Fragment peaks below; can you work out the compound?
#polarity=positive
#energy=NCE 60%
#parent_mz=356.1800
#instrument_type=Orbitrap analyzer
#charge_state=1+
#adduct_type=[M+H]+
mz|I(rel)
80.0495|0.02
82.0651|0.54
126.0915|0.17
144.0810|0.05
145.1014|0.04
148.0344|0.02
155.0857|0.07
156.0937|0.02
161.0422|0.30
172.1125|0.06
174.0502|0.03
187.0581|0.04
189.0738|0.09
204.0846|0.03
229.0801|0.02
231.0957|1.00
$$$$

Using [M+H]+, the arithmetic 356.1800 - 1.0073 gives 355.1727 Da for M.
Formula: C20H25N3OS, +2.5 ppm, RDBE 10 (one of 22 candidates at 5 ppm).
Assign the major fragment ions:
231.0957 C13H15N2S+, loss of C7H11NO
126.0915 C7H12NO+, loss of C13H14N2S
82.0651 C5H8N+, loss of C15H18N2OS
The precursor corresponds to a C20H25N3OS species with structure Cc1sc(NC(=O)CCC2CCNC2)nc1-c1ccc2c(c1)CCC2.
